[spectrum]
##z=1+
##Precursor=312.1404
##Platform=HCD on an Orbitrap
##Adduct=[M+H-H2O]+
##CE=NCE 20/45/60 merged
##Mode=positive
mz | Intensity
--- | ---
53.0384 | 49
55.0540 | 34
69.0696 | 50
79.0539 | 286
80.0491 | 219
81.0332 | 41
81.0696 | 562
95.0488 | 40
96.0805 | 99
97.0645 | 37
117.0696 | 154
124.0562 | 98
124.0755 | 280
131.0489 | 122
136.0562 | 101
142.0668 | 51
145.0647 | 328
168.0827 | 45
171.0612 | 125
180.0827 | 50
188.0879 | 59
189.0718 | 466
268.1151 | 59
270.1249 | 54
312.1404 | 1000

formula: C17H20BNO5
smiles: c1ccc2occ(CC(NC(=O)C3CC4CCC3O4)B(O)O)c2c1
